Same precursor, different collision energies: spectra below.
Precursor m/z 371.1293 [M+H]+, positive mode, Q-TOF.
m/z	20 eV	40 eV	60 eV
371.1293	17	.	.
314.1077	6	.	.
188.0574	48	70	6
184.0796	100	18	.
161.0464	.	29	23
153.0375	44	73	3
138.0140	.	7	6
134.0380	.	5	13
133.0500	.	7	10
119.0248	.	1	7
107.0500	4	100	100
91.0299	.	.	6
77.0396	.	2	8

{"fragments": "188.0574 C8H6N5O+, 184.0796 C9H14NOS+, 153.0375 C8H9OS+", "formula": "C17H18N6O2S", "smiles": "CN(Cc1ccc(S(C)=O)cc1)C(=O)Nc1cccnc1-n1cncn1", "name": "3-[(4-methanesulfinylphenyl)methyl]-3-methyl-1-[2-(1H-1,2,4-triazol-1-yl)pyridin-3-yl]urea"}
